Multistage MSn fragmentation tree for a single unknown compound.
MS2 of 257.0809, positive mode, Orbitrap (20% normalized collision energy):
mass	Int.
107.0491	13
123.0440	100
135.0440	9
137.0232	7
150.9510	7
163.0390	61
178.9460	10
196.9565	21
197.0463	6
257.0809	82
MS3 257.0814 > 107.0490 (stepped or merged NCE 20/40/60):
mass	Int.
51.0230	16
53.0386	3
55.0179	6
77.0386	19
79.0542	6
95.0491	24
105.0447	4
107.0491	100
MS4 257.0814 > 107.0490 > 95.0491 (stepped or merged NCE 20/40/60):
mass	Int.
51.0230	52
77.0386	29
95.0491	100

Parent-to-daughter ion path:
C15H13O4+ -(C8H6O3)-> C7H7O+ -(C)-> C6H7O+
ADDUCT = [M+H]+
FORMULA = C15H12O4
NP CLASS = Shikimates and Phenylpropanoids / Isoflavonoids
SMILES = O=C1c2ccc(O)cc2OCC1c1ccc(O)cc1
NAME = s-dihydrodaidzein
